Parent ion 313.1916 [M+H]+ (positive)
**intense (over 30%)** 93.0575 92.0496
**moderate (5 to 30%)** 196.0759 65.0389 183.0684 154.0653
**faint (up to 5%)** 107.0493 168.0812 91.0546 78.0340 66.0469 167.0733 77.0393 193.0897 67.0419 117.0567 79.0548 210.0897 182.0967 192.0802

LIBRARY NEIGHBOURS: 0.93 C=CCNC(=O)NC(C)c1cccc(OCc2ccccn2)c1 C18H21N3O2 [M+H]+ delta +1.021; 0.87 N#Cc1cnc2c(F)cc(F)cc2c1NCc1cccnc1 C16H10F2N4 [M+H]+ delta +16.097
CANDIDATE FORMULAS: C11H26ClFN6O (+0.8 ppm), C13H30Cl2N4 (-1.4 ppm), C19H24N2O2 (+1.7 ppm), C16H28ClF3 (+3.7 ppm), C17H23F3N2 (+9.6 ppm); 26 CHNOPSFCl formulas within 10 ppm
FORMULA: C19H24N2O2
DIAGNOSTIC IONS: 91.0546 = benzyl/tropylium
SMILES: c1(COc2cccc(C(C)NCC3(O)CCC3)c2)ccccn1
NAME: 1-{[(1-{3-[(pyridin-2-yl)methoxy]phenyl}ethyl)amino]methyl}cyclobutan-1-ol
INSTRUMENT: Bruker timsTOF Pro 2
COLLISION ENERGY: 60 eV
CCS: 174.8
